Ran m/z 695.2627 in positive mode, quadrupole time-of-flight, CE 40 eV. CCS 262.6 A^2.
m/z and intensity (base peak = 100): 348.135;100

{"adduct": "[2M+H]+", "neutral_mass": "347.1270", "formula": "C20H17N3O3", "precursor_ion": "C40H35N6O6+", "fragments": "348.135 C20H18N3O3+", "rdbe": "14"}
